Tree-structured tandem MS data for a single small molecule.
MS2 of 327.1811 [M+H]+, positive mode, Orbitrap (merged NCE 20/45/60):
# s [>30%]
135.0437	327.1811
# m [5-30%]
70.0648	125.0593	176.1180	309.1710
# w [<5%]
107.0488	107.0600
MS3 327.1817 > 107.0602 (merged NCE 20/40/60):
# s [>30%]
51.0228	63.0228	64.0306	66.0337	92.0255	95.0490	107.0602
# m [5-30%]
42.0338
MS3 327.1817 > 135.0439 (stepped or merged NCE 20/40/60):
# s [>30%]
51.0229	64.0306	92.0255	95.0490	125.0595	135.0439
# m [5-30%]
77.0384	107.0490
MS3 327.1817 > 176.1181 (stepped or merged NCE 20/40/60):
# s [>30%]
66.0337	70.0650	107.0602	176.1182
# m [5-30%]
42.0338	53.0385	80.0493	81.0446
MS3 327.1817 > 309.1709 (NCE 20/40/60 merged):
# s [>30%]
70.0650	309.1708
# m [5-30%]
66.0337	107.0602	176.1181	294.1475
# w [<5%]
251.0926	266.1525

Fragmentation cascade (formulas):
C18H23N4O2+ -(C12H16N2O2)-> C6H7N2+
C18H23N4O2+ -(C10H16N4)-> C8H7O2+
C18H23N4O2+ -(C8H9NO2)-> C10H14N3+
C18H23N4O2+ -(H2O)-> C18H21N4O+
Formula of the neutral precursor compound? C18H22N4O2. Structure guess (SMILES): COc1cccc(C(=O)NCc2nc(C)cc(N3CCCC3)n2)c1.
